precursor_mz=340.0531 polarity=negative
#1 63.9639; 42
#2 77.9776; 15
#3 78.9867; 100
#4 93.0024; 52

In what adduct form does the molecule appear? [M-H]-. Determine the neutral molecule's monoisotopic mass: 341.0601. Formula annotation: C14H16ClN3O3S. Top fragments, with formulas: 93.0024 C2H5O2S-, 78.9867 CH3O2S-, 77.9776 CH2O2S-, 63.9639 O2S-. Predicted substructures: amide; sulfone; benzene ring; pyrazole; aryl chloride. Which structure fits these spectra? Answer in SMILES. Cc1nn(-c2ccc(Cl)cc2)cc1C(=O)NCCS(C)(=O)=O. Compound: 1-(4-chlorophenyl)-N-(2-methanesulfonylethyl)-3-methyl-1H-pyrazole-4-carboxamide. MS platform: Bruker timsTOF Pro 2. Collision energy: 40 eV. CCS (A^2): 183.3.
